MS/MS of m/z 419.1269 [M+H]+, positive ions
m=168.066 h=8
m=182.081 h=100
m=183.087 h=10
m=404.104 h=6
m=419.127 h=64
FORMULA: C20H22N2O6S
FRAGMENTS: 404.104 C19H20N2O6S+; 182.081 C9H12NO3+; 168.066 C8H10NO3+
NEUTRAL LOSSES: CH3 (a methyl radical) to 404.104
SMILES: COc1cc(NS(=O)(=O)c2ccc(-c3c(C)noc3C)cc2)cc(OC)c1OC
NAME: 4-(3,5-DIMETHYL-1,2-OXAZOL-4-YL)-N-(3,4,5-TRIMETHOXYPHENYL)BENZENE-1-SULFONAMIDE
INSTRUMENT: Orbitrap ID-X
COLLISION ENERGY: NCE 20%
